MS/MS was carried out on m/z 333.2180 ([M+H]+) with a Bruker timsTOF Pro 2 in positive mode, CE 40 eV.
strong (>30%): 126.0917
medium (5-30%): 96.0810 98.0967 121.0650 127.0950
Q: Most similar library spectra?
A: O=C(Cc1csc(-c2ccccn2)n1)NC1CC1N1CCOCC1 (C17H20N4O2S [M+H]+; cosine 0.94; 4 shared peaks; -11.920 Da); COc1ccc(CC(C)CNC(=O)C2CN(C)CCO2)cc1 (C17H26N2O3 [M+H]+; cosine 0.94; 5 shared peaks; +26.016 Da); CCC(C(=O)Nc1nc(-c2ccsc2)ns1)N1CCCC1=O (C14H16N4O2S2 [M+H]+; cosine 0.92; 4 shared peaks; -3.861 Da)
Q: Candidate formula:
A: C19H28N2O3
Q: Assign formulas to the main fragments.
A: 126.0917 C7H12NO+; 121.0650 C8H9O+; 98.0967 C6H12N+
Q: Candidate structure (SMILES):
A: CC(C)Oc1ccc(CCNC(=O)C2(N3CCOCC3)CC2)cc1
